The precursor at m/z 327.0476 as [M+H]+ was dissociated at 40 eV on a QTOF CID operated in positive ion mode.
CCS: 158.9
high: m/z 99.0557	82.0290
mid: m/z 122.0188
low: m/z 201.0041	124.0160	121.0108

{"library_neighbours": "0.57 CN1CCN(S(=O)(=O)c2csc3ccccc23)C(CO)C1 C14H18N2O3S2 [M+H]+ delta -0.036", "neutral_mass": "326.0395", "formula": "C13H14N2O4S2", "precursor_ion": "C13H15N2O4S2+", "groups": "amide; sulfone; thioether; benzene ring", "smiles": "Cc1cc(NC(=O)CSc2ccc(S(C)(=O)=O)cc2)on1", "name": "2-[(4-methanesulfonylphenyl)sulfanyl]-N-(3-methyl-1,2-oxazol-5-yl)acetamide"}
